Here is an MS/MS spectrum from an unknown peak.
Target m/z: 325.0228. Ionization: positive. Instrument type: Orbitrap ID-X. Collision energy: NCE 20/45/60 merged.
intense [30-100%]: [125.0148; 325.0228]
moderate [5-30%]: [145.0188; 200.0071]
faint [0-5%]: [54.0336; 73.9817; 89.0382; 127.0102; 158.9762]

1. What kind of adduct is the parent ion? [M+H]+
2. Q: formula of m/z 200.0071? C7H8N2OS2+
3. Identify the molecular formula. C14H13ClN2OS2
4. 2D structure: c1ccc(Cl)c(CSc2nc3c(c(=O)n2C)SCC3)c1
